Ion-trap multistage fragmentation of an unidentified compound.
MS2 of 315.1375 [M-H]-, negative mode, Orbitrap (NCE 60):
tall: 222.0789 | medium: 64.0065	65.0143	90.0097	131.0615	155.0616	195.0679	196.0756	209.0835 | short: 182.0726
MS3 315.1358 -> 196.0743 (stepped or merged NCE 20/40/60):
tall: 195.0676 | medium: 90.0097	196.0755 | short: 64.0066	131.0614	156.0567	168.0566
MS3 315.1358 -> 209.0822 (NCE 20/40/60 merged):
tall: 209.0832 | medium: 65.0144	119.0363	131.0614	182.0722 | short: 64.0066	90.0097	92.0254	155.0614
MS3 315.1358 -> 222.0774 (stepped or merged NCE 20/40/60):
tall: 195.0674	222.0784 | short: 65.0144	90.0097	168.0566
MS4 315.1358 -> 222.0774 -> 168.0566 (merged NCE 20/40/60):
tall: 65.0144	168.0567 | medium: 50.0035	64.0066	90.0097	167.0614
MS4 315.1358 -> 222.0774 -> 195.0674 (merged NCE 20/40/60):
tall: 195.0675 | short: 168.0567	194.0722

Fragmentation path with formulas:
C18H15N6- -(C7H7N2)-> C11H8N4-
C18H15N6- -(C6H6N2)-> C12H9N4-
C18H15N6- -(C6H7N)-> C12H8N5- -(C2H2N2)-> C10H6N3-
C18H15N6- -(C6H7N)-> C12H8N5- -(CHN)-> C11H7N4-
MolecularFormula:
C18H16N6
Give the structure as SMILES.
Cc1cccc(-n2ncc3c(NCc4cccnc4)ncnc32)c1
